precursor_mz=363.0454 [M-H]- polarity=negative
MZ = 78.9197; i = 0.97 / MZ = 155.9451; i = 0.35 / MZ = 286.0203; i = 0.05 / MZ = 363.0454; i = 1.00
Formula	C15H17BrN4O2
Smiles	c1nccc(C(=O)NCC2CCOC2c2ccnn2C)c1Br
Instrument	Bruker timsTOF Pro 2
Collision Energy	20 eV
Ccs	173.9
